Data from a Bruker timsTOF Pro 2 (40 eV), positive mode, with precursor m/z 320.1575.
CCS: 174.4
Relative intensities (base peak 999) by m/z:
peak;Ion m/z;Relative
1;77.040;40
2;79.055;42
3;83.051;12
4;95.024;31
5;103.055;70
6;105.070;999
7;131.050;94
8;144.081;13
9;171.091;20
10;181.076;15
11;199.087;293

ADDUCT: [M+H]+
PRECURSOR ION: C17H20F2N3O+
FRAGMENTS: 199.087 C12H11N2O+; 105.070 C8H9+; 95.024 C4H3N2O+
FORMULA: C17H19F2N3O
GROUPS: amide; benzene ring; pyrazole
SMILES: O=C(NCC1(C(F)F)CC1)c1ccn(CCc2ccccc2)n1
